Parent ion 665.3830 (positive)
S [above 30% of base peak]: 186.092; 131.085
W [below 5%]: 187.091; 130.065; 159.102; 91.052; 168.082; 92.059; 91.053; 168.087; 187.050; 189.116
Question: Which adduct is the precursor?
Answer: [2M+H]+
Question: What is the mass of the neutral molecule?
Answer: 332.1889
Question: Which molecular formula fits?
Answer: C22H24N2O
Question: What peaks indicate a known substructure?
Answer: 130.065 = indolylmethyl (quinolinium)
Question: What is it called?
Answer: 4-(1H-indol-3-yl)-N-[(1R)-1,2,3,4-tetrahydronaphthalen-1-yl]butanamide
Question: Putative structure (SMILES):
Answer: c12ccccc1[nH]cc2CCCC(=O)NC1CCCc2ccccc21
Question: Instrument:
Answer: Bruker timsTOF Pro 2
Question: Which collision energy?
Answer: 60 eV
Question: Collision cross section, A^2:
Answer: 263.6
